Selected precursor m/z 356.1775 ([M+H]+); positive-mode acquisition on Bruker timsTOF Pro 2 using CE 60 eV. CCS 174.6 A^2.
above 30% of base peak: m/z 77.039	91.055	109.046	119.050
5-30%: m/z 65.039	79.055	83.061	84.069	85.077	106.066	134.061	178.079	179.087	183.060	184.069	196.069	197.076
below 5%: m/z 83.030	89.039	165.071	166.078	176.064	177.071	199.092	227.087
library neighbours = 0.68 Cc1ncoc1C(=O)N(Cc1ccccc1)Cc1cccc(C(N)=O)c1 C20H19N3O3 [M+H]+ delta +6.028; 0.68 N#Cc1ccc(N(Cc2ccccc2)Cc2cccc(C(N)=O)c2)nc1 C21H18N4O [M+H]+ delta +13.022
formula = C20H22FN3O2
smiles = Fc1ccccc1CC(=O)N1CCN(C(=O)c2cccc(CN)c2)CC1
name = 1-{4-[3-(aminomethyl)benzoyl]piperazin-1-yl}-2-(2-fluorophenyl)ethan-1-one
